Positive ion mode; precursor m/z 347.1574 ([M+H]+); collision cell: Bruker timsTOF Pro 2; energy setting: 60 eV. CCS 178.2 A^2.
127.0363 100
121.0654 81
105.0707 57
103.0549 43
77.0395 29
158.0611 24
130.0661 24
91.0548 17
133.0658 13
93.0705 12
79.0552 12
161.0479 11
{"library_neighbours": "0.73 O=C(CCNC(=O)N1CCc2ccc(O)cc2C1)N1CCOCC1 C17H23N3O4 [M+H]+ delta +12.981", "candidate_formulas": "C19H20F2N2O2 (+2.4 ppm), C13H22N4O7 (+3.7 ppm), C14H21ClF2N6 (+4.9 ppm), C11H22N8O3S (-9.9 ppm); 65 CHNOPSFCl formulas within 10 ppm", "formula": "C19H20F2N2O2", "precursor_ion": "C19H21F2N2O2+", "fragments": "161.0479 C9H7NO2+, 127.0363 C7H5F2+", "smiles": "CC(Cc1c(F)cccc1F)NC(=O)N1CCc2ccc(O)cc2C1", "name": "N-[1-(2,6-difluorophenyl)propan-2-yl]-7-hydroxy-1,2,3,4-tetrahydroisoquinoline-2-carboxamide"}
